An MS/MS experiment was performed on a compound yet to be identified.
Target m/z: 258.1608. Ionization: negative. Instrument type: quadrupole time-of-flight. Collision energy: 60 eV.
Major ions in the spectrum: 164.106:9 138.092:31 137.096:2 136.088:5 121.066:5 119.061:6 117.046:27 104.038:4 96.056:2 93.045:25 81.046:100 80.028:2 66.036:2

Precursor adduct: [M-H]-
What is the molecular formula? C15H21N3O
Tentative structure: O=C(CC1CCC2CC12)NC1CCc2[nH]cnc2C1
Library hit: 2-{bicyclo[3.1.0]hexan-2-yl}-N-(4,5,6,7-tetrahydro-1H-1,3-benzodiazol-5-yl)acetamide
